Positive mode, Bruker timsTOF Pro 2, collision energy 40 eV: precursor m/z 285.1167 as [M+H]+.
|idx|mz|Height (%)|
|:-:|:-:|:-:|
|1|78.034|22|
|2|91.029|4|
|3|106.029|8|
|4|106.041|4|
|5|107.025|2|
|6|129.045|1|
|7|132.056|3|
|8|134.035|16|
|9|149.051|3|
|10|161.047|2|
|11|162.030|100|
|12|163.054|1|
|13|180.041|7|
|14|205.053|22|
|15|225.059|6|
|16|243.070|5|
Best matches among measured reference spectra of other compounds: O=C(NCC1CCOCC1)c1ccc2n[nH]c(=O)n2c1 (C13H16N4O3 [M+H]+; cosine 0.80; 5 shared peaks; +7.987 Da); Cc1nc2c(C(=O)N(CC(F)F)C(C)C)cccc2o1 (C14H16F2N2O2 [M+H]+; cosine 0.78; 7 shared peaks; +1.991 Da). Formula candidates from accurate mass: C15H16N4S (-0.5 ppm), C12H14F2N4O2 (+3.3 ppm), C12H23ClFO2P (-4.9 ppm), C9H21ClN4O2S (+7.2 ppm), C7H17FN6O3S (+9.6 ppm); 29 CHNOPSFCl formulas within 10 ppm. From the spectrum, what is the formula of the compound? C12H14F2N4O2. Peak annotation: 205.053 C9H6FN4O+, 162.030 C7H4N3O2+, 78.034 C5H4N+. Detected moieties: amide; pyridine. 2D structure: CC(C)N(CC(F)F)C(=O)c1cccn2c(=O)[nH]nc12. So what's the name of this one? N-(2,2-difluoroethyl)-3-oxo-N-(propan-2-yl)-2H,3H-[1,2,4]triazolo[4,3-a]pyridine-8-carboxamide.
